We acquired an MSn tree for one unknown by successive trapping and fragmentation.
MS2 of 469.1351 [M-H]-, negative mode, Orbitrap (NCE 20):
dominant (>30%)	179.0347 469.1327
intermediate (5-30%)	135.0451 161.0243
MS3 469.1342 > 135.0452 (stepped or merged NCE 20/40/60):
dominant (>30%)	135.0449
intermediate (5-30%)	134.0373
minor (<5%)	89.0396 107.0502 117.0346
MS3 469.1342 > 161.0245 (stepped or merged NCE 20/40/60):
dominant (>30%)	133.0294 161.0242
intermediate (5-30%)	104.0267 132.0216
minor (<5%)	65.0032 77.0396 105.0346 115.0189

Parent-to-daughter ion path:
C21H25O12- -(C13H18O10)-> C8H7O2-
C21H25O12- -(C12H20O9)-> C9H5O3-
Best-fit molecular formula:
C21H26O12
To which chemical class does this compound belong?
Hydroxycinnamic acids and derivatives
Tentative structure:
O(C1C=CC(O)C(OC(=O)C=Cc2ccc(O)c(O)c2)C1O)C1OC(CO)C(O)C(O)C1O
